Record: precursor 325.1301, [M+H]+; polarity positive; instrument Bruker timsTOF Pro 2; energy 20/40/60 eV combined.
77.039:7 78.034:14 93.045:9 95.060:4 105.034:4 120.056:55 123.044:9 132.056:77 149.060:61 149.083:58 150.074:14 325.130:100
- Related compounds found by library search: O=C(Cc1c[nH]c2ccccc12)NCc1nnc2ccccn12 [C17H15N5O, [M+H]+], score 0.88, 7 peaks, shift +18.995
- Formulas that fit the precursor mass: C17H16N4O3 (+1.8 ppm), C15H18F2N4S (+2.5 ppm), C11H18F2N4O5 (-5.3 ppm), C14H20N4O3S (-8.6 ppm); 49 CHNOPSFCl formulas within 10 ppm
- Suggest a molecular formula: C17H16N4O3
- Which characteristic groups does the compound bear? amide, benzene ring, pyridine
- What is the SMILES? c12ccccn1c(CNC(=O)Cc1ccc3c(c1)OCCO3)nn2
- What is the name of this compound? 2-(2,3-dihydro-1,4-benzodioxin-6-yl)-N-({[1,2,4]triazolo[4,3-a]pyridin-3-yl}methyl)acetamide
